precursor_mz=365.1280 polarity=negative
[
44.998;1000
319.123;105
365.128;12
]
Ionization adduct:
[M+HCOO]-
Empirical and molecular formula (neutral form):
C15H20N4O2S
Which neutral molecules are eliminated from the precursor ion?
CH2O2 (formic acid from the adduct) to 319.123
Output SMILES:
O=C(NCc1cccs1)Nc1cnn(CC2CCCCO2)c1
Instrument:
Orbitrap ID-X
Collision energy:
NCE 15
